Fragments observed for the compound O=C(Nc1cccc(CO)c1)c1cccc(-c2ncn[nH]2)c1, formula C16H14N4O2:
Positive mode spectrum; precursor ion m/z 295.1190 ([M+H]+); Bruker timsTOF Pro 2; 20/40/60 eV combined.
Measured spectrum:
Peak: 277.1086, Intensity: 100
Peak: 144.0584, Intensity: 63
Peak: 217.0737, Intensity: 18
Peak: 166.0734, Intensity: 17
Peak: 234.0999, Intensity: 8
Peak: 92.9967, Intensity: 3
Peak: 158.0844, Intensity: 3
Ion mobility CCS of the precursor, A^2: 228.2
